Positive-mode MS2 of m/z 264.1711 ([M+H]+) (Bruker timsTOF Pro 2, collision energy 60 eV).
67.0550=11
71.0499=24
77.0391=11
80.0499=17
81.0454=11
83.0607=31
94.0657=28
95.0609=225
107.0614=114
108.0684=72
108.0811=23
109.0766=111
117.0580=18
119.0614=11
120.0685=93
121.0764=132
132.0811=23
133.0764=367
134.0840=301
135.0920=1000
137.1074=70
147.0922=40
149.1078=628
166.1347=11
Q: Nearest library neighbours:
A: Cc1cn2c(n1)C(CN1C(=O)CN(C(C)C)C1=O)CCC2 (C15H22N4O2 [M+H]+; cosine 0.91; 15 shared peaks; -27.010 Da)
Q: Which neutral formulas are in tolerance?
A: C7H21N9S (-0.9 ppm), C14H21N3O2 (+1.7 ppm), C11H22FN3O3 (-2.6 ppm), C12H26NO3P (-4.6 ppm); 7 CHNOPSFCl formulas within 10 ppm
Q: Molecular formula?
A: C14H21N3O2
Q: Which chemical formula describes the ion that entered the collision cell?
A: C14H22N3O2+
Q: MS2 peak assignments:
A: 149.1078 C9H13N2+; 135.0920 C8H11N2+; 134.0840 C8H10N2+; 133.0764 C8H9N2+; 95.0609 C5H7N2+
Q: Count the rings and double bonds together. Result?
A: 6
Q: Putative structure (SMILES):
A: Cc1cn2c(n1)C(CNC(=O)C1CCCO1)CCC2
